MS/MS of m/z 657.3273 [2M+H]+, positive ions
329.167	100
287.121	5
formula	C16H22F2N2O3
fragments	329.167 C16H23F2N2O3+, 287.121 C13H17F2N2O3+
name	3,5-difluoro-N-(2-methylpropyl)-4-[2-(propan-2-yloxy)acetamido]benzamide
smiles	C(=O)(COC(C)C)Nc1c(F)cc(C(=O)NCC(C)C)cc1F
instrument	Bruker timsTOF Pro 2
collision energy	20 eV
ccs	253.2
